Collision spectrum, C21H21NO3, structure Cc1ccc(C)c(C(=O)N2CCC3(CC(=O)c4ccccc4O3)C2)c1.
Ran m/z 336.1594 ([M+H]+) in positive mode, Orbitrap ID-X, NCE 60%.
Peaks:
105.070 = 56 [C8H9+]
121.028 = 12 [C7H5O2+]
123.080 = 17
131.049 = 9 [C9H7O+]
131.085 = 8 [C10H11+]
133.064 = 100 [C9H9O+]
159.080 = 9 [C11H11O+]
187.075 = 8 [C12H11O2+]
